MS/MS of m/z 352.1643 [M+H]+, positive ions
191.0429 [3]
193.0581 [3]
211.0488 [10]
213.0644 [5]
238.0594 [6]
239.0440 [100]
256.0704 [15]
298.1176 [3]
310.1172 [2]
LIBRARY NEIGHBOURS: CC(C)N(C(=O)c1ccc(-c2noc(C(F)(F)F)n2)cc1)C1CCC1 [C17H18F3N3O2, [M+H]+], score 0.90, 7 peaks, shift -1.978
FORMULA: C18H20F3N3O
FRAGMENTS: 256.0704 C11H9F3N3O+, 239.0440 C11H6F3N2O+, 238.0594 C11H7F3N3+, 213.0644 C10H8F3N2+, 211.0488 C10H6F3N2+
GROUPS: amide; benzene ring; pyrazole; trifluoromethyl
SMILES: CC(C)N(C(=O)c1ccc(-n2ccc(C(F)(F)F)n2)cc1)C1CCC1
INSTRUMENT: Bruker timsTOF Pro 2
COLLISION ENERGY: 40 eV
CCS: 185.5
